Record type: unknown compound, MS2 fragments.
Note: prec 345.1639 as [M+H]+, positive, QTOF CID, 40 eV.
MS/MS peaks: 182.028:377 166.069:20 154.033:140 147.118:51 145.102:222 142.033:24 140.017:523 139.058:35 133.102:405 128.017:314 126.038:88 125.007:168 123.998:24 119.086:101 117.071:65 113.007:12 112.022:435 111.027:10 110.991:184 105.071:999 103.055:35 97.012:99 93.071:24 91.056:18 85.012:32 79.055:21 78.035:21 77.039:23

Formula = C19H24N2O2S
Smiles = O=C(C)NCc1ccc(C(=O)NCC(C)(C)c2ccc(C)cc2)s1
